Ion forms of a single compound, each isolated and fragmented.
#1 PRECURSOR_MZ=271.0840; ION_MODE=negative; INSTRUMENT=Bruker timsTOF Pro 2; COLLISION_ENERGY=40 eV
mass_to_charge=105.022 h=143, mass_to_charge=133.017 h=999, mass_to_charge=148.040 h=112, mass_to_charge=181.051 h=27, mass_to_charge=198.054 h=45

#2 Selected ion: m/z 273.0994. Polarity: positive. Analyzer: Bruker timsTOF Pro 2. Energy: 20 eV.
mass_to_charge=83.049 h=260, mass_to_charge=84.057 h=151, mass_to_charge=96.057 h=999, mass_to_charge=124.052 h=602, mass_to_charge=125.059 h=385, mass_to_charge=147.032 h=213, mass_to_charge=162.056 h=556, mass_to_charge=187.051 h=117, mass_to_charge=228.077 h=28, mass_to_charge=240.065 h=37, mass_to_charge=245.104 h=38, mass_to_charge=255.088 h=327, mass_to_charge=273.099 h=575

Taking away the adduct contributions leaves 272.0913 from 271.0840 as [M-H]-, 272.0921 from 273.0994 as [M+H]+.
Predicted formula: C13H12N4O3
Product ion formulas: from the [M-H]- precursor, 148.040 C8H6NO2-
Canonical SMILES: COc1cc(C#N)ccc1OCC(=O)Nc1cc[nH]n1
